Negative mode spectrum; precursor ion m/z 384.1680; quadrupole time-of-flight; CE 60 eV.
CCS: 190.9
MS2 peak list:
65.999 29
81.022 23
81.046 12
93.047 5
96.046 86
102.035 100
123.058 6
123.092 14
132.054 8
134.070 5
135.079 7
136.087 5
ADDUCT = [M+HCOO]-
NEUTRAL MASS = 339.1695
PRECURSOR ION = C19H22N5O4-
FORMULA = C18H21N5O2
SMILES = c1c(C#N)cccc1CNC(=O)N1CCOC(C)(c2cnn(C)c2)C1
NAME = N-[(3-cyanophenyl)methyl]-2-methyl-2-(1-methyl-1H-pyrazol-4-yl)morpholine-4-carboxamide
